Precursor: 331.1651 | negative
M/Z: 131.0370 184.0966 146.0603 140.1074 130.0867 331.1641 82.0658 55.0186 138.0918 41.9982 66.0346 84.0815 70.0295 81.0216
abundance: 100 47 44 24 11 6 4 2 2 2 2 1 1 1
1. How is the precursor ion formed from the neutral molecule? [M-H]-
2. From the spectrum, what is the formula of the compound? C18H24N2O4
3. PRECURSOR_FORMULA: C18H23N2O4-
4. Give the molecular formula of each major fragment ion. 184.0966 C9H14NO3-, 146.0603 C9H8NO-, 131.0370 C8H5NO-
5. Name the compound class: Amino acids, peptides, and analogues
6. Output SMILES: COc1cccc2ccn(CCC(=O)NC(CC(C)C)C(=O)O)c12
7. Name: (2S)-2-))3-(7-Methoxy-1H-indol-1-YL)propanoyl(amino-4-methylpentanoic acid
8. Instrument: Orbitrap ID-X, MSn scans merged into one pseudo-MS2
9. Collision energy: merged NCE 20/30/40/60
